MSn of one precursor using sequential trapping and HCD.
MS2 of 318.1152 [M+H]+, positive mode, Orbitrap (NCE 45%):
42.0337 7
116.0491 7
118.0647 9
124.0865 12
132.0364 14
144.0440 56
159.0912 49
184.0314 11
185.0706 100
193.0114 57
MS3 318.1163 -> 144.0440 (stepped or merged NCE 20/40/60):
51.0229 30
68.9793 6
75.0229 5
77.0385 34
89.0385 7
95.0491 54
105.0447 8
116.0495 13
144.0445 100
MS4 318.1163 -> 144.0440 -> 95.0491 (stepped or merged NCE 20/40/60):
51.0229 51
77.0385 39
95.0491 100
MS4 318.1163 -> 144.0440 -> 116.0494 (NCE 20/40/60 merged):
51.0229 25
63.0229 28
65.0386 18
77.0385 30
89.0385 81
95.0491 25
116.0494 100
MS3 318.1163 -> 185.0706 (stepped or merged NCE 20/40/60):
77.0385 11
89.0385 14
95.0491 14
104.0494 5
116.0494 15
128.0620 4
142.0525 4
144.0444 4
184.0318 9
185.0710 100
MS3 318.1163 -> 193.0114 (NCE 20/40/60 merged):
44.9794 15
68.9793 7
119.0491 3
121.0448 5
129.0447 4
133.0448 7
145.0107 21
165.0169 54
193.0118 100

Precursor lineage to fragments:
C15H14F2N5O+ -(C4H5F2N3)-> C11H9N2O+
Q: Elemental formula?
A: C15H13F2N5O
Q: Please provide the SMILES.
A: Cc1nn(-c2ccccc2)cc1C(=O)Nc1cnn(C(F)F)c1
